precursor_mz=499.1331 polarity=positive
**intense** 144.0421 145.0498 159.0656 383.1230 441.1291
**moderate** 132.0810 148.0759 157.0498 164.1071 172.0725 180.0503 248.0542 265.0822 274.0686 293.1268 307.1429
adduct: [M+Na]+
formula: C22H24N2O10
precursor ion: C22H24N2NaO10+
fragments: 441.1291 C22H21N2O8+, 383.1230 C20H19N2O6+, 274.0686 C12H13NNaO5+, 164.1071 C10H14NO+, 148.0759 C9H10NO+, 144.0421 C7H7NNaO+
class: Carboxylic acids and derivatives / Tetracarboxylic acids and derivatives
groups: carboxylic acid, aniline nitrogen, benzene ring
name: BAPTA
smiles: O=C(O)CN(CC(=O)O)c1ccccc1OCCOc1ccccc1N(CC(=O)O)CC(=O)O
instrument: Orbitrap ID-X
collision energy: NCE 45
